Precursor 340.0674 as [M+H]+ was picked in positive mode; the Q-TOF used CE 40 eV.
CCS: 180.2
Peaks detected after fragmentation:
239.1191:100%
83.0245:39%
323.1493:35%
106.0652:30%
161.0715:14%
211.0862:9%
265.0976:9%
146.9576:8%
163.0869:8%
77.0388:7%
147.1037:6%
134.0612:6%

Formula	C15H17NO4S2
Smiles	Cc1cc(C)cc(CC(NS(=O)(=O)c2ccsc2)C(=O)O)c1
